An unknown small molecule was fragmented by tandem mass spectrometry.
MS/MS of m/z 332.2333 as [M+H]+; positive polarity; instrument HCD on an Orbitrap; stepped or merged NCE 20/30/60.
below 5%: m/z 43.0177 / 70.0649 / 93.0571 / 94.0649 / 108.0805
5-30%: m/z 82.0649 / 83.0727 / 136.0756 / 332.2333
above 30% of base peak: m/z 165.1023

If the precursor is [M+H]+, then M = 332.2333 - 1.0073 = 331.2260 Da.
5 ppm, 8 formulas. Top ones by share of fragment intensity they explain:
C19H29N3O2 +0.1 ppm, 100%
C16H30FN3O3 -3.3 ppm, 25%
C12H26FN9O +4.8 ppm, 100%
C17H34NO3P -4.9 ppm, 25%
Result: C19H29N3O2 (+0.1 ppm, RDBE 7). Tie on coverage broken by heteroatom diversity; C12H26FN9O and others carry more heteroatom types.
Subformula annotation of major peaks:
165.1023 C9H13N2O+, loss of C10H17NO
136.0756 C8H10NO+, loss of C11H20N2O
94.0649 C6H8N+, loss of C13H22N2O2
93.0571 C6H7N+, loss of C13H23N2O2
83.0727 C5H9N+, loss of C14H21N2O2
82.0649 C5H8N+, loss of C14H22N2O2
70.0649 C4H8N+, loss of C15H22N2O2; pyrrolinium (proline/pyrrolidine immonium)
43.0177 C2H3O+, loss of C17H27N3O
Output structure Cc1cc(C2CCCN2CC(=O)N2CCCC3CCCCC32)no1, formula C19H29N3O2.
